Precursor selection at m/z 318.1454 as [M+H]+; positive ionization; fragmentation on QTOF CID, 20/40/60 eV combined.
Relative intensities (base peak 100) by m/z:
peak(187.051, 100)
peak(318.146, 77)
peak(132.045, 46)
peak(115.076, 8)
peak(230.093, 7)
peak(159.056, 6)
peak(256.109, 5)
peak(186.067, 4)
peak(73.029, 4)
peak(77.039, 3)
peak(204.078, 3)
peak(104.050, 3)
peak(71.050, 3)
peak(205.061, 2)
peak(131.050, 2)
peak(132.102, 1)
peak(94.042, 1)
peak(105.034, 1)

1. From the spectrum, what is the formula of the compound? C16H19N3O4
2. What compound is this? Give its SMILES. C1COCC(C(C)NC(=O)c2cc(-c3ccc(O)cc3)n[nH]2)O1
